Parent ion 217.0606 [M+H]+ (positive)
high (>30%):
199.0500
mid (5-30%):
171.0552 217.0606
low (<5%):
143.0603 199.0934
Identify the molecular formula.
C11H8N2O3
Formula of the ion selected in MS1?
C11H9N2O3+
Does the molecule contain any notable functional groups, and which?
carboxylic acid, pyridine
Give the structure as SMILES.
O=C(O)c1ccc(-c2cccnc2)[nH]c1=O
Which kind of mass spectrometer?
Orbitrap ID-X
Energy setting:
NCE 30
